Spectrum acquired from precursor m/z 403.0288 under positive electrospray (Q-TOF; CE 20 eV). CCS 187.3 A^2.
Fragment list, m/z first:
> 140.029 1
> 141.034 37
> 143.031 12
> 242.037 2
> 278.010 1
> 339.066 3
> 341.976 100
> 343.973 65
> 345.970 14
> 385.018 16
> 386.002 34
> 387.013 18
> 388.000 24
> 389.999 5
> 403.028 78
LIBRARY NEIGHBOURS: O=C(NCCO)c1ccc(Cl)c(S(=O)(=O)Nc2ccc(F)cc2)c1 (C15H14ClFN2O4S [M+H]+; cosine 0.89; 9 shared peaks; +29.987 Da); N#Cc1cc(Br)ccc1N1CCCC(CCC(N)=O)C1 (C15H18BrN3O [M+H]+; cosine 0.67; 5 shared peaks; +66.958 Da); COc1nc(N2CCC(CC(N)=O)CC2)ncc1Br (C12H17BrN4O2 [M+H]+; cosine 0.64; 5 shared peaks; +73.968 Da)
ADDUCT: [M+H]+
FORMULA: C16H16Cl2N2O4S
FRAGMENTS: 386.002 C16H14Cl2NO4S+; 385.018 C16H15Cl2N2O3S+; 341.976 C14H10Cl2NO3S+
NEUTRAL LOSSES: H3N (ammonia) to 386.002; H2O (water) to 385.018
SMILES: c1cc(Cl)c(S(=O)(=O)Nc2ccc(C)c(Cl)c2)cc1C(=O)NCCO
NAME: 4-chloro-3-[(3-chloro-4-methylphenyl)sulfamoyl]-N-(2-hydroxyethyl)benzamide
